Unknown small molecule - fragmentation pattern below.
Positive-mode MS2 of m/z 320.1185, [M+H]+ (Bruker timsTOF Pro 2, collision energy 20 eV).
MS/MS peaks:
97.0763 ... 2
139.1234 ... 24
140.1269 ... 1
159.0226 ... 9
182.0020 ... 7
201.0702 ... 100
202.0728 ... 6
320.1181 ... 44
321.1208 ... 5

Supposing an [M+H]+ ion, M works out to 320.1185 - 1.0073 = 319.1112 Da.
55 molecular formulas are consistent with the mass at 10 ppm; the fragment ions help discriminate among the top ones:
C14H14F5N3 +1.4 ppm, 96%
C12H22N3O3PS -2.3 ppm, 96%
C14H17N5O2S +2.9 ppm, 96%
C9H18ClN9S +5.6 ppm, 96%
Fragment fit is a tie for C14H17N5O2S and C14H14F5N3. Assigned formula C14H17N5O2S (+2.9 ppm, RDBE 9).
Main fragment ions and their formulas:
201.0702 C8H13N2O2S+, loss of C6H5N3
182.0020 C6H4N3O2S+, loss of C8H14N2
139.1234 C8H15N2+, loss of C6H3N3O2S
Solution: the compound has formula C14H17N5O2S and SMILES Cc1nn(C(C)C)c(C)c1S(=O)(=O)Nc1ccnc(C#N)c1.
